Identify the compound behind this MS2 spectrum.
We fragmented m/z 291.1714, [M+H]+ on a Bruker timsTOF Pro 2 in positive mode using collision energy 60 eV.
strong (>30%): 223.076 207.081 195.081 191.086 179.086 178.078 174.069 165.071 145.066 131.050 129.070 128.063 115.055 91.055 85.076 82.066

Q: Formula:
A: C16H22N2O3
Q: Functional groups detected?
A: amide, methoxy, primary amine, benzene ring, pyrrolidine
Q: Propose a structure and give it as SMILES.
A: c1cc(OCC(=O)N2CCC(N)C2)c(OC)cc1C=CC
